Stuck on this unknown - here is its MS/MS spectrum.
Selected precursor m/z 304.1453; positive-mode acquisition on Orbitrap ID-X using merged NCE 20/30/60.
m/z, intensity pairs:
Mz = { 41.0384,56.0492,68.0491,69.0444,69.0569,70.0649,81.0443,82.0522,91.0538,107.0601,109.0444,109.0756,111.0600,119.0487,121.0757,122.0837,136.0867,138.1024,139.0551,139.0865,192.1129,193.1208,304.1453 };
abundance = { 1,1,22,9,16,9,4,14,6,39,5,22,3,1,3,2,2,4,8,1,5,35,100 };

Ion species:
[M+H]+
Neutral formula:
C16H18FN3O2
Propose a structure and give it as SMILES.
CC(Oc1ccccc1F)C(=O)N1CC(Cn2ccnc2)C1
